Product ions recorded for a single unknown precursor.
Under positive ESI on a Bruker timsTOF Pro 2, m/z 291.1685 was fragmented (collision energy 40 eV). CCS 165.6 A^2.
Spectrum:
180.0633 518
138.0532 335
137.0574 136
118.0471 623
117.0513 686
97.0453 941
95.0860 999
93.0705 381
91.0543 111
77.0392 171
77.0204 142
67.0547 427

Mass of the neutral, [M+H]+ basis: 291.1685 - 1.0073 = 290.1612 Da
The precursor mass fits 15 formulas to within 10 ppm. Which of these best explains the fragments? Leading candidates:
C14H21F3N2O +2.2 ppm, 100%
C12H18N8O +3.0 ppm, 80%
C14H24F2N2S -5.5 ppm, 82%
C17H20F2N2 +6.1 ppm, 91%
Under C14H21F3N2O, m/z 138.0532 reads as C5H7F3N+; under C17H20F2N2 it has no valid formula.
Formula C14H21F3N2O matches the most product ion signal (+2.2 ppm, 4 rings plus double bonds).
Interpreting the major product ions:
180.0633 C7H9F3NO+, loss of C7H13N
118.0471 C5H6F2N+, loss of C9H16FNO
117.0513 C6H7F2+, loss of C8H15FN2O
97.0453 C6H6F+, loss of C8H16F2N2O
95.0860 C7H11+, loss of C7H11F3N2O
Fragment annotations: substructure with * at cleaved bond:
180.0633 *C(=O)N1CCC(C(F)(F)F)CC1
95.0860 *C(C1CC1)C1CC1
The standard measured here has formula C14H21F3N2O and structure O=C(NC(C1CC1)C1CC1)N1CCC(C(F)(F)F)CC1.
